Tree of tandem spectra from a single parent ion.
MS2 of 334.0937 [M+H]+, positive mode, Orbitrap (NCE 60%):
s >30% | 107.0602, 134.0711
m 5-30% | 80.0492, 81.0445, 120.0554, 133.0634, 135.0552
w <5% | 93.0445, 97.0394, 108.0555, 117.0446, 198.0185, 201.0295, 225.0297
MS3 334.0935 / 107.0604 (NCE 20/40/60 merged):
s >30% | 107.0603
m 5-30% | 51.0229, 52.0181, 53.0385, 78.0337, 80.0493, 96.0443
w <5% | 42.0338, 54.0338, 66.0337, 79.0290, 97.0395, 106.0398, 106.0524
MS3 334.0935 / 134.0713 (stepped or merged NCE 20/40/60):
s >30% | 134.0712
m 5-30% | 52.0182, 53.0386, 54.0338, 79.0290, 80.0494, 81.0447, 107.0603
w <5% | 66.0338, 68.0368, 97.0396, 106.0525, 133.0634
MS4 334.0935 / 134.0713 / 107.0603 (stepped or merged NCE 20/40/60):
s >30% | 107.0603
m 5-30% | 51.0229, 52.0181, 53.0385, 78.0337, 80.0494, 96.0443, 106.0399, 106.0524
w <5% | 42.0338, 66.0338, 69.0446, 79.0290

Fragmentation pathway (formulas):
C15H14F2N5S+, minus C9H7F2N3S gives C6H7N2+
C15H14F2N5S+, minus C8H6F2N2S gives C7H8N3+, minus CHN gives C6H7N2+
{"formula": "C15H13F2N5S", "smiles": "CN(c1nc2c(F)cc(F)cc2s1)C1CN(c2cnccn2)C1"}
